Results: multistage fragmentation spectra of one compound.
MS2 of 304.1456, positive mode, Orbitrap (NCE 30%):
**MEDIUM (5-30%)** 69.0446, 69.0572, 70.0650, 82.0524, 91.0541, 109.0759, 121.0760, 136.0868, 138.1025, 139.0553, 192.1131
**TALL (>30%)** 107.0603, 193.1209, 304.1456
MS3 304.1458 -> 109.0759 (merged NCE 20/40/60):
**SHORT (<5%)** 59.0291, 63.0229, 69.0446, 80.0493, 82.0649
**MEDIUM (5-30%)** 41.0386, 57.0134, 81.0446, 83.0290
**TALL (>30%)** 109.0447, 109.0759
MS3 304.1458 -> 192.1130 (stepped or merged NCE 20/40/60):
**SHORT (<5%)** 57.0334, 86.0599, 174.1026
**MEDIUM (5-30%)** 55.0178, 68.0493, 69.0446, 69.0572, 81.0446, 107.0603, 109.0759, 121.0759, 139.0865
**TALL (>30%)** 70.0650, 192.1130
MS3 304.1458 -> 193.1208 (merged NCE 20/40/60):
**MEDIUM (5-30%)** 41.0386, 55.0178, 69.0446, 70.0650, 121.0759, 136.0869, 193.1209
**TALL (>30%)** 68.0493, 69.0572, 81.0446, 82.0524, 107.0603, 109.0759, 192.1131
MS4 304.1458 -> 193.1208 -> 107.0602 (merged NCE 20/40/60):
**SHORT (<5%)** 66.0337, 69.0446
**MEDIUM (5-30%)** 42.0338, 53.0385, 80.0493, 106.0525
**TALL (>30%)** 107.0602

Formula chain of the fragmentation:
C16H19FN3O2+ -(C10H10FNO2)-> C6H9N2+
C16H19FN3O2+ -(C6H5FO)-> C10H14N3O+
C16H19FN3O2+ -(C6H4FO)-> C10H15N3O+ -(C4H8NO)-> C6H7N2+
PRECURSOR_TYPE:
[M+H]+
Neutral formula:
C16H18FN3O2
Please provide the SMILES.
N1(C(=O)C(C)Oc2ccccc2F)CC(Cn2ccnc2)C1
Identified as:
2-(2-fluorophenoxy)-1-{3-[(1H-imidazol-1-yl)methyl]azetidin-1-yl}propan-1-one
